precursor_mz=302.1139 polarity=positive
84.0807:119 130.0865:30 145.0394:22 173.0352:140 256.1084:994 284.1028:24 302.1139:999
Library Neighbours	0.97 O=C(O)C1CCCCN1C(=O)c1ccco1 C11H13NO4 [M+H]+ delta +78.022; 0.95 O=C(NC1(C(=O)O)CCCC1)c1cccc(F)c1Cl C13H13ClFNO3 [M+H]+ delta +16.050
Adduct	[M+H]+
Candidate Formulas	C15H15N3O4 (+1.2 ppm), C10H15F4N3O3 (+5.5 ppm), C15H15F4NO (-7.8 ppm), C15H16ClN5 (-9.3 ppm), C12H19N3O4S (-10.0 ppm); 39 CHNOPSFCl formulas within 10 ppm
Formula	C15H15N3O4
Fragments	256.1084 C14H14N3O2+, 173.0352 C9H5N2O2+, 84.0807 C5H10N+
Neutral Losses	CH2O2 (formic acid (or H2O + CO)) to 256.1084
Diagnostic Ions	84.0807 = tetrahydropyridinium (piperidine type)
Rdbe	10
Smiles	O=C(O)C1CCCCN1C(=O)c1n[nH]c(=O)c2ccccc12
Instrument	Bruker timsTOF Pro 2
Collision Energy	20 eV
Ccs	164.8
